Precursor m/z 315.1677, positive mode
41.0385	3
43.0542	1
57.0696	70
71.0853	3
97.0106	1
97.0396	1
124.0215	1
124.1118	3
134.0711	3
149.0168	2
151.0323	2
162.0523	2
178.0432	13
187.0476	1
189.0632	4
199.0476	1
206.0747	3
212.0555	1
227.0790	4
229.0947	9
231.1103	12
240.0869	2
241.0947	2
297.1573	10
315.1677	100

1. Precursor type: [M+H]+
2. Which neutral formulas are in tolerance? C14H18N8O (+0.2 ppm), C16H21F3N2O (-0.6 ppm), C11H27N2O6P (-0.8 ppm); 15 CHNOPSFCl formulas within 5 ppm
3. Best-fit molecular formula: C16H21F3N2O
4. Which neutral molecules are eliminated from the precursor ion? H2O (water) to 297.1573
5. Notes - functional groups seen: amide; aniline nitrogen; benzene ring; pyrrolidine; trifluoromethyl
6. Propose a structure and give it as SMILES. CC(C)(C)C(=O)Nc1cc(C(F)(F)F)ccc1N1CCCC1
7. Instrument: Orbitrap ID-X, MSn scans merged into one pseudo-MS2
8. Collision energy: stepped or merged NCE 20/30/40/45/60
